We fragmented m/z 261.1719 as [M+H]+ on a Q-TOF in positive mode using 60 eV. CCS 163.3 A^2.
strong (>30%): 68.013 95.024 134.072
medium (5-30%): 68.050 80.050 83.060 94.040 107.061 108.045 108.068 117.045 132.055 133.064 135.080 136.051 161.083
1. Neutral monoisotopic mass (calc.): 260.1637
2. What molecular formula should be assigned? C14H20N4O
3. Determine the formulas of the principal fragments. 134.072 C7H8N3+, 94.040 C4H4N3+, 80.050 C5H6N+
4. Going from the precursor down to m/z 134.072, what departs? C7H13NO
5. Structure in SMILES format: CC(C)N(C(=O)c1cnc(C2CC2)nc1N)C1CC1
6. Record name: 4-amino-N,2-dicyclopropyl-N-(propan-2-yl)pyrimidine-5-carboxamide
